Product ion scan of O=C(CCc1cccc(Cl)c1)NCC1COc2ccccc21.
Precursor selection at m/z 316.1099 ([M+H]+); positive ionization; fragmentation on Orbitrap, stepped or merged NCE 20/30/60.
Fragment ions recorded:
133.065   1.00
150.091   0.67
105.069   0.52
316.110   0.35
139.031   0.34
103.054   0.24
107.049   0.20
167.026   0.11
184.053   0.06
79.054   0.05
56.049   0.05
125.015   0.04
44.049   0.04
